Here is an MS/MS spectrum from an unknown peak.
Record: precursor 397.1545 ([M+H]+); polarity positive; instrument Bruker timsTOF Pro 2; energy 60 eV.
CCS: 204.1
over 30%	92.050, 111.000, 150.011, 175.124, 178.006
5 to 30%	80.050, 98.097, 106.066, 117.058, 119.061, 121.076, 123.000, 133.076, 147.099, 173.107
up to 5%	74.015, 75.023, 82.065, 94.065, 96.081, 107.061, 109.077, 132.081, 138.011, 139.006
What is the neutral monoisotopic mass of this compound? 396.1465. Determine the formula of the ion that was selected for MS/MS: C20H22ClN6O+. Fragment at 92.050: C6H6N+. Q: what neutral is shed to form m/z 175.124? C9H7ClN4O. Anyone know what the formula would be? C20H21ClN6O. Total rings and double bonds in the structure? 13. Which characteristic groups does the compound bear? amide, tertiary amine, benzene ring, pyridine, piperidine, aryl chloride. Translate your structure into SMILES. O=C(NC1CCN(Cc2ccncc2)CC1)c1cn(-c2cccc(Cl)c2)nn1.
